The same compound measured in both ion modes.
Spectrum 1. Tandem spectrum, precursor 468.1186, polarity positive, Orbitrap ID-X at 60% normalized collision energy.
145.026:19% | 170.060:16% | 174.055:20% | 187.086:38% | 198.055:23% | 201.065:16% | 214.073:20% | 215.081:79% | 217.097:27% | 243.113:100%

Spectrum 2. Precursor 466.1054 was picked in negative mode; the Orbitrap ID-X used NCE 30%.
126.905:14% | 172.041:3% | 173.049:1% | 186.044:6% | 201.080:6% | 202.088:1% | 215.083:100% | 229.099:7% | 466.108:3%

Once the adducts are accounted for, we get 467.1113 from 468.1186 as [M+H]+; 467.1127 from 466.1054 as [M-H]-.
1. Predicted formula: C21H20F3N3O4S
2. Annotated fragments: from the [M+H]+ precursor, 243.113 C14H15N2O2+; 217.097 C12H13N2O2+; 215.081 C12H11N2O2+; 214.073 C12H10N2O2+; 187.086 C11H11N2O+
3. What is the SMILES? CCOc1ccc(-c2ccc(=O)n(CCNS(=O)(=O)c3ccccc3C(F)(F)F)n2)cc1
